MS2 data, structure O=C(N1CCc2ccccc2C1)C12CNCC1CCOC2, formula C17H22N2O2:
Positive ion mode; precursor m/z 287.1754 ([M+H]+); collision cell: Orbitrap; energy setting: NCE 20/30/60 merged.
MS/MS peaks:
287.1756 100 C17H23N2O2+
154.0862 76 C8H12NO2+
126.0912 65 C7H12NO+
97.0646 34 C6H9O+
134.0963 30 C9H12N+
82.0649 29 C5H8N+
67.0540 17 C5H7+
79.0540 15 C6H7+
